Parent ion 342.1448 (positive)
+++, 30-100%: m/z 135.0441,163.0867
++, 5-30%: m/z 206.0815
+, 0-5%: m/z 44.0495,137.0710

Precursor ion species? [M+H]+. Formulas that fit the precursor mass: C18H19N3O4 (-0.1 ppm), C12H25Cl2N5O2 (-3.0 ppm), C19H15N7 (-4.0 ppm), C14H26F2NO2PS (-4.3 ppm); 28 CHNOPSFCl formulas within 5 ppm. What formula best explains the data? C18H19N3O4. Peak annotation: 206.0815 C11H12NO3+, 163.0867 C9H11N2O+, 137.0710 C7H9N2O+, 135.0441 C8H7O2+. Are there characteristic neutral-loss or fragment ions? 135.0441 = methylenedioxybenzyl or methoxybenzoyl. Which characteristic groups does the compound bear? amide; benzene ring. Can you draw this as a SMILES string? O=C(Cc1ccc2c(c1)OCO2)NCCn1nc2c(cc1=O)CCC2. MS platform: Orbitrap ID-X. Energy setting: NCE 60.
